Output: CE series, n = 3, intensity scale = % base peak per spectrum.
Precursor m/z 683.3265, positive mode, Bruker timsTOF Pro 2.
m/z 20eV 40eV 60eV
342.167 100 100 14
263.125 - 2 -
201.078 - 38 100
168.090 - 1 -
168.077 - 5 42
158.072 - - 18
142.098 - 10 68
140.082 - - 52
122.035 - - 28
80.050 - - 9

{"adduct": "[2M+H]+", "formula": "C16H19N7O2", "smiles": "O=C(Nc1ccn(Cc2ccncc2)n1)N1CCN2C(=O)NCC2C1"}
